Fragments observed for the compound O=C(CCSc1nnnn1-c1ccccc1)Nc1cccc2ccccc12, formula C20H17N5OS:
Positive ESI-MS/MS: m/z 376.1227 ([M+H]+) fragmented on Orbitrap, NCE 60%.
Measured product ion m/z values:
55.018 43 (C3H3O+), 58.995 7 (C2H3S+), 93.057 3, 115.054 8, 142.065 12 (C10H8N+), 143.073 7 (C10H9N+), 144.081 100 (C10H10N+), 145.065 5, 151.032 22, 156.081 10 (C11H10N+), 170.060 2 (C11H8NO+), 174.037 2, 180.081 5 (C13H10N+), 198.091 13 (C13H12NO+)
